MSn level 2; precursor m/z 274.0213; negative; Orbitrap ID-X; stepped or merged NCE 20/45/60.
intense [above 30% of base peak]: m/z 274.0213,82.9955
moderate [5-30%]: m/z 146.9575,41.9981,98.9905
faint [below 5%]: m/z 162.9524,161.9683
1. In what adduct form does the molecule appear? [M-H]-
2. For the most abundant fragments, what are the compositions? 146.9575 C4H3O2S2-, 82.9955 C4H3S-, 41.9981 CNO-
3. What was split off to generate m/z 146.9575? C6H9NO2
4. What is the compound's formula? C10H13NO4S2
5. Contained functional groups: amide; sulfonamide; thiophene
6. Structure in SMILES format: CC1(C(=O)NS(=O)(=O)c2cccs2)CCOC1
